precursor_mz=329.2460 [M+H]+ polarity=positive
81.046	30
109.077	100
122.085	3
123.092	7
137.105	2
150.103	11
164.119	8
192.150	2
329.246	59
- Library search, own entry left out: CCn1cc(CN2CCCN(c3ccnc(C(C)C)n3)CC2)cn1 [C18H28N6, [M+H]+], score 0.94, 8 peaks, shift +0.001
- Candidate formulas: C15H29FN6O (+0.1 ppm), C20H31F3 (+2.9 ppm), C18H28N6 (+3.6 ppm), C22H32O2 (-4.6 ppm), C17H32N2O4 (+7.7 ppm); 10 CHNOPSFCl formulas within 10 ppm
- Elemental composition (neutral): C18H28N6
- For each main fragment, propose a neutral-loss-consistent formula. 150.103 C8H12N3+, 109.077 C6H9N2+, 81.046 C4H5N2+
- Top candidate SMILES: CCc1cc(N2CCCN(Cc3cnn(CC)c3)CC2)nc(C)n1
- MS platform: Bruker timsTOF Pro 2
- Which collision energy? 20/40/60 eV combined
- Collision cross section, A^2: 178.2
